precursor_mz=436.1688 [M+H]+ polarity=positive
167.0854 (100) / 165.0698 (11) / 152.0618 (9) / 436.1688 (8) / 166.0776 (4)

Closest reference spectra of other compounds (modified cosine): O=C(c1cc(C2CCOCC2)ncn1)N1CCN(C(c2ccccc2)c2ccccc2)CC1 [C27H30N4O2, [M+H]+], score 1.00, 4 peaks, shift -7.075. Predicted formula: C24H25N3O3S. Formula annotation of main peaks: 167.0854 C13H11+; 166.0776 C13H10+; 165.0698 C13H9+. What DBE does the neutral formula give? 14. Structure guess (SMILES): Cc1ccc(N2CCCS2(=O)=O)cc1NC(=O)NC(c1ccccc1)c1ccccc1. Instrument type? Orbitrap ID-X. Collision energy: merged NCE 20/30/60.
